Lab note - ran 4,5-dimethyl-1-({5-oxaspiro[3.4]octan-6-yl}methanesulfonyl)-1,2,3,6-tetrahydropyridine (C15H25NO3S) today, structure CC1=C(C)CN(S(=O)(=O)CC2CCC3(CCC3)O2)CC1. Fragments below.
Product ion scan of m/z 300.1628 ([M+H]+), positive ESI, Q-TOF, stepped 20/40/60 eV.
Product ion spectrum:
m/z 77.040, intensità 365 (C6H5+)
m/z 79.055, intensità 999 (C6H7+)
m/z 91.055, intensità 378 (C7H7+)
m/z 95.086, intensità 800 (C7H11+)
m/z 107.086, intensità 703 (C8H11+)
m/z 189.059, intensità 672 (C8H13O3S+)
m/z 218.085, intensità 932 (C9H16NO3S+)
m/z 300.164, intensità 401 (C15H26NO3S+)
CCS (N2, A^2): 163.9
